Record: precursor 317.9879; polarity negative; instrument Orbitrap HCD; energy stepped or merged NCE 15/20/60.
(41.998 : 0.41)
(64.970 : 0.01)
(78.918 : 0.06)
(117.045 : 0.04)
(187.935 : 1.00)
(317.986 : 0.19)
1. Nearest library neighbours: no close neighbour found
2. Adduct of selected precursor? [M-H]-
3. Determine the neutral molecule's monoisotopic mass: 318.9956
4. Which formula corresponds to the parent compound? C13H10BrN3O2
5. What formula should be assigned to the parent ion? C13H9BrN3O2-
6. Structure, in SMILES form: O=C(NCc1[nH]nc2ccccc12)c1ccc(Br)o1
7. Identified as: 5-BROMO-N-[(1H-INDAZOL-3-YL)METHYL]FURAN-2-CARBOXAMIDE
